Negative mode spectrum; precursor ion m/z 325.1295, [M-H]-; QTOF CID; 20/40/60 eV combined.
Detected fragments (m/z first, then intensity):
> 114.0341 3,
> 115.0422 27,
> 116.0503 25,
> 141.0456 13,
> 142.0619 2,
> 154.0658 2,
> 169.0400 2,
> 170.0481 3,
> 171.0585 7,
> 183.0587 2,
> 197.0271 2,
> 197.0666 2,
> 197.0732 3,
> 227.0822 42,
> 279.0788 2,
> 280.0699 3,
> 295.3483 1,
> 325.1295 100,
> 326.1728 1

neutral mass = 326.1379
precursor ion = C17H17N4O3-
formula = C17H18N4O3
smiles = Cn1cc(OC2COCC2NC(=O)c2ccc3[nH]ccc3c2)cn1
